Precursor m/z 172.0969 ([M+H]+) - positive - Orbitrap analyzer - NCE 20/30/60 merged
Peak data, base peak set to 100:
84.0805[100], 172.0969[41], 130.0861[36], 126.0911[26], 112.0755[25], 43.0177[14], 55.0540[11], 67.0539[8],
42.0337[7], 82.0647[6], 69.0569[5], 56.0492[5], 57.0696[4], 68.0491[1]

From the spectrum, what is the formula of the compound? C8H13NO3. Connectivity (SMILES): CC(=O)N1CCC(C)(C(=O)O)C1. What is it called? 1-acetyl-3-methylpyrrolidine-3-carboxylic acid.
